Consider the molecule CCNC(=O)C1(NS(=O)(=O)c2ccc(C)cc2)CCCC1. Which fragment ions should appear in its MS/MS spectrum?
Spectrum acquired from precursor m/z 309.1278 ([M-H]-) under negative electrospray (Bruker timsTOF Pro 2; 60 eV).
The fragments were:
(63.9631,16)
(77.9654,6)
(78.9743,28)
(79.9815,22)
(91.0561,10)
(104.0505,9)
(106.0669,100)
(107.0498,7)
(155.0185,7)
(170.0281,49)
